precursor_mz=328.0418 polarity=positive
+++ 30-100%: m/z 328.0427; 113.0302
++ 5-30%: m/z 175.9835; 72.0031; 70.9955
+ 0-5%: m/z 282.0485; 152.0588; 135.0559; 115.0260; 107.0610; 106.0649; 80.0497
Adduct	[M+H]+
Formula	C12H13N3O4S2
Fragments	175.9835 C5H6NO2S2+; 135.0559 C7H7N2O+; 113.0302 C5H7NS+
Smiles	c1ccc([N+](=O)[O-])c(C)c1NS(=O)(=O)c1sc(C)nc1C
Name	2,4-dimethyl-N-(2-methyl-3-nitrophenyl)-1,3-thiazole-5-sulfonamide
Instrument	Bruker timsTOF Pro 2
Collision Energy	20/40/60 eV combined
Ccs	168.0
